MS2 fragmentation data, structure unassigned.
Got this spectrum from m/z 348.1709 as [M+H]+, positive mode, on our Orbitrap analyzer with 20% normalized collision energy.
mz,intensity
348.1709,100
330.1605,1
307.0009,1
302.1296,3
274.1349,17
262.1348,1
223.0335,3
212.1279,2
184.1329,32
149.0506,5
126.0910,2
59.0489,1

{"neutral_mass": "347.1645", "precursor_ion": "C18H23FN3O3+", "fragments": "274.1349 C15H17FN3O+, 184.1329 C10H18NO2+, 149.0506 C8H6FN2+", "formula": "C18H22FN3O3", "rdbe": "9", "groups": "amide, benzene ring, piperidine, aryl fluoride", "smiles": "CCOCC(=O)N1CCCC(Cc2nc(-c3ccccc3F)no2)C1"}
